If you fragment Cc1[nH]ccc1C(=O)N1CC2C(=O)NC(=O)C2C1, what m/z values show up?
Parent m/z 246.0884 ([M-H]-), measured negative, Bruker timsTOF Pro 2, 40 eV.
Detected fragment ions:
80.0506|0.02
96.0085|0.06
97.0174|0.33
105.0474|0.04
110.0257|0.20
122.0233|0.04
135.0547|0.02
139.0515|1.00
